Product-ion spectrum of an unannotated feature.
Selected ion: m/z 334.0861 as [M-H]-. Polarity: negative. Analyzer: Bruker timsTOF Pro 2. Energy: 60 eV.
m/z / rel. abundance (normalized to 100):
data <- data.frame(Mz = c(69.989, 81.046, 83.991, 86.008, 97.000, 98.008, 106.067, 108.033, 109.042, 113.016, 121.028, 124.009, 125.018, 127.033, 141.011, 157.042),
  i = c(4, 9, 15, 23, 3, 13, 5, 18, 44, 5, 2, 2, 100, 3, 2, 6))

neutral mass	335.0940
precursor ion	C15H16N3O4S-
fragments	157.042 C9H5N2O-; 125.018 C5H5N2S-; 98.008 C4H4NS-; 86.008 C3H4NS-; 83.991 C3H2NS-
formula	C15H17N3O4S
rdbe	9
groups	carboxylic acid, methoxy, urea, benzene ring, thiazole
smiles	c1(COC)nc(CNC(=O)NCc2ccc(C(=O)O)cc2)cs1
